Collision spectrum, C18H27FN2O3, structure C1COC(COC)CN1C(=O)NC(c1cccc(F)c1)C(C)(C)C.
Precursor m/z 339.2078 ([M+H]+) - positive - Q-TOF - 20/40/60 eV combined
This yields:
# 0-5%
158.082
# 5-30%
339.208; 175.108; 123.061; 109.045; 103.054; 100.076; 74.060
# 30-100%
132.102
